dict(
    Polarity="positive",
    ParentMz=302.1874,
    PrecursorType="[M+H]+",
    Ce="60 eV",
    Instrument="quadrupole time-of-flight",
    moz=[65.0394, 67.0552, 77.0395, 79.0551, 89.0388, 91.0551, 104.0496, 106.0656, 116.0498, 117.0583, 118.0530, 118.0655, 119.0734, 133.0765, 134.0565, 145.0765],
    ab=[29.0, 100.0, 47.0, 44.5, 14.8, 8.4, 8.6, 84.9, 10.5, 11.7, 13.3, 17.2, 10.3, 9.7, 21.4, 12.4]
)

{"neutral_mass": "301.1790", "precursor_ion": "C17H24N3O2+", "fragments": "145.0765 C9H9N2+, 133.0765 C8H9N2+, 106.0656 C7H8N+, 89.0388 C7H5+, 79.0551 C6H7+, 77.0395 C6H5+, 67.0552 C5H7+, 65.0394 C5H5+", "diagnostic_ions": "77.0395 = phenyl", "formula": "C17H23N3O2", "rdbe": "8", "groups": "methoxy, aniline nitrogen, benzene ring", "smiles": "CCc1noc(-c2ccc(C)c(NC(COC)C3CC3)c2)n1"}
